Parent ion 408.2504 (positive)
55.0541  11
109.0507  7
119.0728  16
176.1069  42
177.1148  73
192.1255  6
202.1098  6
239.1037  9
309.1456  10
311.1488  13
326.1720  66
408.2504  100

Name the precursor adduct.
[M+H]+
Monoisotopic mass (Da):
407.2434
From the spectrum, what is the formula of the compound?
C22H29N7O
Write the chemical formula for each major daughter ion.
326.1720 C16H20N7O+; 177.1148 C11H15NO+; 176.1069 C11H14NO+
Annotated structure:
Cc1cc(N2CCOCC2)ccc1Nc1nc(NC2CCCCC2)c2[nH]cnc2n1
Which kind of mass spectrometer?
Orbitrap ID-X
Which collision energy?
NCE 20/60 merged
